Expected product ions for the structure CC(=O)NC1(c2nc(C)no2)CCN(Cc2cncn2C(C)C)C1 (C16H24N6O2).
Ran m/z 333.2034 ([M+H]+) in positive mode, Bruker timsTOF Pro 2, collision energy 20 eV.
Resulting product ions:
below 5%: [164.083 [C8H10N3O+] 223.120 [C10H15N4O2+]]
5-30%: [81.046 [C4H5N2+] 211.120 [C9H15N4O2+] 291.157 [C13H19N6O2+]]
above 30% of base peak: [123.092 [C7H11N2+] 333.204 [C16H25N6O2+]]
